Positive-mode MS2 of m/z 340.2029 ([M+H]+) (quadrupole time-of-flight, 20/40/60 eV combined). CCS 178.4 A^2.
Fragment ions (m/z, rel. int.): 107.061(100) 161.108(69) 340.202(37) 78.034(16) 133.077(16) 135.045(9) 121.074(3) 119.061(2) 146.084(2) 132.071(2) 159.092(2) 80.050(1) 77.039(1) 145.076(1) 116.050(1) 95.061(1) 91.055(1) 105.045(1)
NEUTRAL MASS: 339.1947
PRECURSOR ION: C20H26N3O2+
FORMULA: C20H25N3O2
RDBE: 10
GROUPS: amide, aniline nitrogen, benzene ring, pyridine, piperidine
SMILES: Cc1ccc(OCC(=O)N(C)C2CCN(c3ccccn3)CC2)cc1
